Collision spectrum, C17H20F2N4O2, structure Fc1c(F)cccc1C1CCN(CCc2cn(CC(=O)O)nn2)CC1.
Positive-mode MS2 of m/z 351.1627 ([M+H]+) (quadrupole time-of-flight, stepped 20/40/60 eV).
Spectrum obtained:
ProductMz: 70.0659, 127.0358, 139.0361, 147.0608, 167.0672, 210.1095, 323.1573, 351.1638
RA: 48, 182, 42, 39, 117, 618, 82, 1000
assignment: C4H8N+, C7H5F2+, C8H5F2+, C10H8F+, C10H9F2+, C12H14F2N+, -, C17H21F2N4O2+
Ion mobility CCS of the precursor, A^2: 186.1
